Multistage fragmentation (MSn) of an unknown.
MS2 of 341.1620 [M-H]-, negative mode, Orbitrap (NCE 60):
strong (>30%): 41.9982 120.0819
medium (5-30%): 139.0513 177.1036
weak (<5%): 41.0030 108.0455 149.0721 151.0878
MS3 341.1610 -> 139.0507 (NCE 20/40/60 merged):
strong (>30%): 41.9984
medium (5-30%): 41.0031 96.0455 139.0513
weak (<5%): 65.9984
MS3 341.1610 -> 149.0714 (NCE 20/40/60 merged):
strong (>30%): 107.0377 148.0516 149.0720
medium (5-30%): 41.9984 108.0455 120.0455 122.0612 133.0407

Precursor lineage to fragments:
C18H21N4O3- -(C12H14N2O)-> C6H7N2O2-
C18H21N4O3- -(C10H12N2O2)-> C8H9N2O-
Based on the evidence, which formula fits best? C18H22N4O3. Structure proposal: Cc1cc(C)cc(NC(=O)CN2CCC(c3cc(=O)[nH]c(=O)[nH]3)C2)c1.
